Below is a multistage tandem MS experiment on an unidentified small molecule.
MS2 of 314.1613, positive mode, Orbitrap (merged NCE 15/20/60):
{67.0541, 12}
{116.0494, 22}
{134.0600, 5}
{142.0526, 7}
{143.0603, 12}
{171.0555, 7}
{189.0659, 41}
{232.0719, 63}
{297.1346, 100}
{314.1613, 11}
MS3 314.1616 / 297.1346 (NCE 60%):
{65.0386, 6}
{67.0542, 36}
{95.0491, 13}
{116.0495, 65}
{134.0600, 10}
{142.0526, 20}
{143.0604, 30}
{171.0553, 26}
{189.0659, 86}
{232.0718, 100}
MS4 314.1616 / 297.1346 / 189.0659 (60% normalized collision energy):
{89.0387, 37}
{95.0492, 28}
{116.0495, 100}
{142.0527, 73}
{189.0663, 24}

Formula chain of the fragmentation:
C16H20N5O2+, minus H3N gives C16H17N4O2+
{"adduct": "[M+H]+", "formula": "C16H19N5O2", "smiles": "NC(=O)c1cc(C(=O)NCC(N)C2CC2)nn1-c1ccccc1"}
